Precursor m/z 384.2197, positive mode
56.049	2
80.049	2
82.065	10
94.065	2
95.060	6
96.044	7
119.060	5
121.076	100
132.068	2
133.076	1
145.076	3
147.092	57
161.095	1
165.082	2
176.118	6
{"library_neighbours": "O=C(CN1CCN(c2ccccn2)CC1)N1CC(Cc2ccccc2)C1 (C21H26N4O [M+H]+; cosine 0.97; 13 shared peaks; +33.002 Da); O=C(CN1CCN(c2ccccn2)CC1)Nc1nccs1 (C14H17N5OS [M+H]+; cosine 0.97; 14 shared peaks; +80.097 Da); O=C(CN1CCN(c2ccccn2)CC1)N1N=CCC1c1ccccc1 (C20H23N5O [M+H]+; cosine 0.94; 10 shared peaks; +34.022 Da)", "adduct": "[M+H]+", "candidate_formulas": "C21H26FN5O (+0.7 ppm), C20H30FNO5 (+4.2 ppm), C17H35Cl2N3O2 (+4.7 ppm); 22 CHNOPSFCl formulas within 5 ppm", "formula": "C21H26FN5O", "precursor_ion": "C21H27FN5O+", "groups": "amide; tertiary amine; aniline nitrogen; benzene ring; pyridine; piperazine; aryl fluoride", "smiles": "CN1CCCN(C(=O)CN2CCN(c3ccccn3)CC2)c2ccc(F)cc21", "instrument": "Orbitrap ID-X", "collision_energy": "NCE 60"}
